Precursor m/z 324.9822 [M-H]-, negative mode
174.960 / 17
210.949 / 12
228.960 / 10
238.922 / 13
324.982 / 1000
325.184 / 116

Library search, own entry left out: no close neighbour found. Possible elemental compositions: C10H12Cl2N2O4S (0.0 ppm), C7H6ClF2N6O3P (-0.3 ppm), C9H12ClN2O5PS (+0.5 ppm), C13H8Cl2F4O (+2.0 ppm), C11H13Cl2FN2S2 (+4.1 ppm); 54 CHNOPSFCl formulas within 5 ppm. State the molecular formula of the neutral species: C10H12Cl2N2O4S. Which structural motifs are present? phenol, aniline nitrogen, sulfonamide, benzene ring, morpholine, aryl chloride. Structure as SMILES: O=S(=O)(Nc1cc(O)c(Cl)cc1Cl)N1CCOCC1. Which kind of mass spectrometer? Orbitrap ID-X. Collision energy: NCE 20.
